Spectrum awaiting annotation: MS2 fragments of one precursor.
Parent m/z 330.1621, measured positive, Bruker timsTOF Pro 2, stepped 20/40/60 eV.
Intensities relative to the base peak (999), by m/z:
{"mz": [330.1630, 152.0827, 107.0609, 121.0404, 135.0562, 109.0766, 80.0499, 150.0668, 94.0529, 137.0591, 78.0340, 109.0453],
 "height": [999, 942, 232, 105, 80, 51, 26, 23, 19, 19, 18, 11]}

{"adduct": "[M+H]+", "formula": "C18H20FN3O2", "name": "N-[4-(4-fluorophenyl)oxan-4-yl]-6-(methylamino)pyridine-3-carboxamide", "smiles": "CNc1ccc(C(=O)NC2(c3ccc(F)cc3)CCOCC2)cn1"}
